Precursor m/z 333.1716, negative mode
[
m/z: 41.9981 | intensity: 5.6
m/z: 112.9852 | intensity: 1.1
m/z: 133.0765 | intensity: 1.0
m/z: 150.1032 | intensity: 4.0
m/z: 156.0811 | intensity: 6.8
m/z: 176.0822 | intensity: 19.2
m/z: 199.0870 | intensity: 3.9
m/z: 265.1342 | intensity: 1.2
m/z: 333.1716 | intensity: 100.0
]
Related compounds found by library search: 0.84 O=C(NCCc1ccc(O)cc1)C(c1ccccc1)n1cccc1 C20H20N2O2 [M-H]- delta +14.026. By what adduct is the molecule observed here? [M-H]-. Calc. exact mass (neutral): 334.1794. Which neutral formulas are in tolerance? C20H22N4O (-1.5 ppm), C15H22F4N4 (+2.4 ppm), C9H24F2N6O5 (+3.7 ppm); 15 CHNOPSFCl formulas within 5 ppm. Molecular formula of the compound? C20H22N4O. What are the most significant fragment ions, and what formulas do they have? 199.0870 C12H11N2O-, 176.0822 C9H10N3O-, 156.0811 C11H10N-, 150.1032 C8H12N3-, 41.9981 CNO-. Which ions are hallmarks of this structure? 41.9981 = cyanate. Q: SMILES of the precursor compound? O=C(c1ccc(Cc2ccccc2)[nH]1)N1CCCCC1c1ncc[nH]1. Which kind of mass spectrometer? Orbitrap ID-X. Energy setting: NCE 20%.
